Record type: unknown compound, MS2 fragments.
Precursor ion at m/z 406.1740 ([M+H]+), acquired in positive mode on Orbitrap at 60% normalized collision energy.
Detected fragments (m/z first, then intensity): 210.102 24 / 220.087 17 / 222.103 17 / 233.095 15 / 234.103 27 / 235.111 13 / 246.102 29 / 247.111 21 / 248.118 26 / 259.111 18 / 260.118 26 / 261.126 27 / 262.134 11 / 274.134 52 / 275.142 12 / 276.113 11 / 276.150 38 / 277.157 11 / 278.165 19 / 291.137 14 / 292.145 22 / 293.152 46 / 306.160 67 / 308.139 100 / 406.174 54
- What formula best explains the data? C21H22F3N3O2
- SMILES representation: COc1ccc(-c2c(C#N)c(N)nc3c2CCCCC3)cc1COCC(F)(F)F
